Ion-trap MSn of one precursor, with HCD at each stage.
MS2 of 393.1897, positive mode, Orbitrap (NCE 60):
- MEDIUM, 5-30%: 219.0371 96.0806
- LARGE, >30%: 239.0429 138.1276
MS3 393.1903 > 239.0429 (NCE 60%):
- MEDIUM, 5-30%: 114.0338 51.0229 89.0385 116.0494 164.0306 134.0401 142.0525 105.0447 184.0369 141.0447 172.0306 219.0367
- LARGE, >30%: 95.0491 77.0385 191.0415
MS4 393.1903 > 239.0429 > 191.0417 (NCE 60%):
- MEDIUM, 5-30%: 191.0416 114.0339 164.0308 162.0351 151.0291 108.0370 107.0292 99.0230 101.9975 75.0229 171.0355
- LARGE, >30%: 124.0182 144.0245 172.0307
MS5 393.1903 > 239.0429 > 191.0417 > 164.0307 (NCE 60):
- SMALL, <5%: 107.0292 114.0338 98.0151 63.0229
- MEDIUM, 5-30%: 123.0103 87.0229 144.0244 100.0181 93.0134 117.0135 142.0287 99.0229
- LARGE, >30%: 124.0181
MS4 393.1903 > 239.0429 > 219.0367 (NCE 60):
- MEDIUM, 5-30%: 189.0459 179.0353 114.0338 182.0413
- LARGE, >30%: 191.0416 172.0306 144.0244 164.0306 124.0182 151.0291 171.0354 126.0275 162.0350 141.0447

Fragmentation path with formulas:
C20H24F3N4O+ -(C9H18N2)-> C11H6F3N2O+ -(CHFO)-> C10H5F2N2+ -(CHN)-> C9H4F2N+
C20H24F3N4O+ -(C9H18N2)-> C11H6F3N2O+ -(FH)-> C11H5F2N2O+
Question: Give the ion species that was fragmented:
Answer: [M+H]+
Question: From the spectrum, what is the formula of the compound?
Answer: C20H23F3N4O
Question: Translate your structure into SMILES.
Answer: O=C(NCC1CCN(C2CC2)CC1)c1cnn(-c2ccccc2)c1C(F)(F)F
Question: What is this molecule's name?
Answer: N-[(1-cyclopropylpiperidin-4-yl)methyl]-1-phenyl-5-(trifluoromethyl)-1H-pyrazole-4-carboxamide
